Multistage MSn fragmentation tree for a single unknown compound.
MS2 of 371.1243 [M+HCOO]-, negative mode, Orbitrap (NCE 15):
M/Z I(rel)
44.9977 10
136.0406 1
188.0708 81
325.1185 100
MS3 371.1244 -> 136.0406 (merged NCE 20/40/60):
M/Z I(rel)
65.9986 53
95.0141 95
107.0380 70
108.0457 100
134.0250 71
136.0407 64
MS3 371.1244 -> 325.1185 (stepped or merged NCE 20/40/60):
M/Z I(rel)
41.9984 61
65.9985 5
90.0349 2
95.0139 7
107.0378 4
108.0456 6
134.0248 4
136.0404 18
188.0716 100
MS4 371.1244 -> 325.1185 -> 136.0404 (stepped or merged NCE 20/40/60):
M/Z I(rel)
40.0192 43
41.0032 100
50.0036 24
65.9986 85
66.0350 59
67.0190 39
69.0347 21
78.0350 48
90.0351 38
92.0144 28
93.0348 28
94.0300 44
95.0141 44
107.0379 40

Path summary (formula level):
C19H19N2O6- -(C12H13NO4)-> C7H6NO2-
C19H19N2O6- -(CH2O2)-> C18H17N2O4- -(C11H11NO2)-> C7H6NO2-
Question: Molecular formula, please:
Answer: C18H18N2O4
Question: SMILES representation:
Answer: O=C(NCC1(O)CCc2ccccc21)Nc1ccc2c(c1)OCO2
